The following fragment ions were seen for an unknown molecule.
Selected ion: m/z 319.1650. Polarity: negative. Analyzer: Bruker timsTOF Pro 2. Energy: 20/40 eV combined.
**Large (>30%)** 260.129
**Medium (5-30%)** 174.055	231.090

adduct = [M-H]-
neutral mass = 320.1736
precursor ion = C17H23N2O4-
fragments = 260.129 C15H18NO3-; 174.055 C10H8NO2-
formula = C17H24N2O4
rdbe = 7
groups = amide, alcohol, benzene ring, piperidine
smiles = CCOc1ccc(CC(=O)N2CCCC(O)(CC(N)=O)C2)cc1
